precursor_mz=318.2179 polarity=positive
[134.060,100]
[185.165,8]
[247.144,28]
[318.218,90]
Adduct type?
[M+H]+
Monoisotopic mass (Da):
317.2103
Formula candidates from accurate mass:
C18H27N3O2 (+0.9 ppm), C11H27N9S (-1.2 ppm), C13H28ClN7 (+3.6 ppm), C16H32NO3P (-4.3 ppm), C14H23N9 (+9.4 ppm); 12 CHNOPSFCl formulas within 10 ppm
Predicted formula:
C18H27N3O2
Precursor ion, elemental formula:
C18H28N3O2+
Name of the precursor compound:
1-[(2S,4S)-4-methoxy-2-[(pyrrolidin-1-yl)methyl]pyrrolidin-1-yl]-3-(pyridin-2-yl)propan-1-one
SMILES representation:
COC1CC(CN2CCCC2)N(C(=O)CCc2ccccn2)C1
MS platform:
Bruker timsTOF Pro 2
CE:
20 eV
CCS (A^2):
171.1
